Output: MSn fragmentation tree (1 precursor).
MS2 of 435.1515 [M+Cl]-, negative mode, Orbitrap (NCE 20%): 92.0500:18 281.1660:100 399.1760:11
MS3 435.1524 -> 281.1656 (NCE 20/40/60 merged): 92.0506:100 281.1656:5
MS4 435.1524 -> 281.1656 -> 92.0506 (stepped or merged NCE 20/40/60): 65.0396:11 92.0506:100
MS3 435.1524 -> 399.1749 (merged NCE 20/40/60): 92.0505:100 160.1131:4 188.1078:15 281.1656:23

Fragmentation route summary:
C22H28ClN2O3S- -(C4H7ClO2S)-> C18H21N2O- -(C12H15NO)-> C6H6N-
C22H28ClN2O3S- -(ClH)-> C22H27N2O3S-
- Chemical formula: C22H28N2O3S
- Can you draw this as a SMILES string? CC(C)(C)c1ccc(CN(C(=O)Nc2ccccc2)C2CCS(=O)(=O)C2)cc1
